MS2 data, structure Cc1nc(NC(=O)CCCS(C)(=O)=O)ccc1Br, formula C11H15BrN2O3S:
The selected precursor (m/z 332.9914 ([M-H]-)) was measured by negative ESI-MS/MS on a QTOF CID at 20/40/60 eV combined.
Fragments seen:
strong (>30%): 63.964 78.986
medium (5-30%): 78.919 147.011 184.971 332.994
